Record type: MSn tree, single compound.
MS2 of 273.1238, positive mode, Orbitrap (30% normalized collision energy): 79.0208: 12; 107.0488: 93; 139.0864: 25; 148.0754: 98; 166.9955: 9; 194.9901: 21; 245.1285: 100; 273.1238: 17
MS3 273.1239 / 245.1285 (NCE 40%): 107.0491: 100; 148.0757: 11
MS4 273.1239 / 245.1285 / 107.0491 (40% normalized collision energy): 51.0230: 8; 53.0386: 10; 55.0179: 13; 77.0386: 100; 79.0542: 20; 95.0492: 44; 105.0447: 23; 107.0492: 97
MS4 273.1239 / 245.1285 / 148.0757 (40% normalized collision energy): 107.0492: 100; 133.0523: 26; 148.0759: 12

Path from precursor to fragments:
C15H17N2O3+, minus CO gives C14H17N2O2+, minus C7H10N2O gives C7H7O+
C15H17N2O3+, minus CO gives C14H17N2O2+, minus C5H7NO gives C9H10NO+
{"adduct": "[M+H]+", "formula": "C15H16N2O3", "class": "Amino acids, peptides, and analogues", "smiles": "CN1C(=O)C2CCCN2C(=O)C1=Cc1ccc(O)cc1", "name": "(3Z,8aS)-3-[(4-hydroxyphenyl)methylidene]-2-methyl-6,7,8,8a-tetrahydropyrrolo[1,2-a]pyrazine-1,4-dione"}
